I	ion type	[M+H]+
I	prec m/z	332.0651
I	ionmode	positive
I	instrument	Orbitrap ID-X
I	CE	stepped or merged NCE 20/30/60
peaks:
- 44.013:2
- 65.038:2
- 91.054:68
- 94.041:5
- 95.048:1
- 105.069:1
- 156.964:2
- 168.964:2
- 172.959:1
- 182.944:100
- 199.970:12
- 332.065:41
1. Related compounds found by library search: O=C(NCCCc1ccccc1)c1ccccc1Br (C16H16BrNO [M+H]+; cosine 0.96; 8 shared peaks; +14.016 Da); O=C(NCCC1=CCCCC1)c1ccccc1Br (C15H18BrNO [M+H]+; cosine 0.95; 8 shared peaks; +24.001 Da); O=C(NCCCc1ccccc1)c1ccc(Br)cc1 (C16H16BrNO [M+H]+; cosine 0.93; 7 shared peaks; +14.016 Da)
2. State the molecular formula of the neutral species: C17H18BrNO
3. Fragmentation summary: 199.970 C7H7BrNO+, 182.944 C7H4BrO+, 91.054 C7H7+
4. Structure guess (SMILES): O=C(NCCCCc1ccccc1)c1cccc(Br)c1
